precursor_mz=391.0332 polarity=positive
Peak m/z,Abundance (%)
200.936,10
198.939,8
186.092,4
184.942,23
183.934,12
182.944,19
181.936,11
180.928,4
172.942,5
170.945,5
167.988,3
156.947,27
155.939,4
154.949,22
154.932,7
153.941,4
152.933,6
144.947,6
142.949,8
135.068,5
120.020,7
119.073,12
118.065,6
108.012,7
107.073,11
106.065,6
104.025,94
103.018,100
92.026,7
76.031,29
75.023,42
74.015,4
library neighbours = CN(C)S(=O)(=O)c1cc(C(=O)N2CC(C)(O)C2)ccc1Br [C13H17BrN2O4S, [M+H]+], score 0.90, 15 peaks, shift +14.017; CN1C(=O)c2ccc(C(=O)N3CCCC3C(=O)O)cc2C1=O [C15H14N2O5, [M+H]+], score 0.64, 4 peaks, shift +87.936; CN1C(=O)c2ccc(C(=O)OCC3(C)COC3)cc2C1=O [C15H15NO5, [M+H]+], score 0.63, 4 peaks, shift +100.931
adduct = [M+H]+
formula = C14H19BrN2O4S
precursor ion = C14H20BrN2O4S+
fragments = 182.944 C7H4BrO+, 181.936 C7H3BrO+, 154.949 C6H4Br+, 108.012 C2H6NO2S+, 92.026 C6H4O+
smiles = CC1CN(C(=O)c2ccc(Br)c(S(=O)(=O)N(C)C)c2)CCO1
name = 2-bromo-N,N-dimethyl-5-(2-methylmorpholine-4-carbonyl)benzene-1-sulfonamide
instrument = Bruker timsTOF Pro 2
collision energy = 60 eV
ccs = 180.6
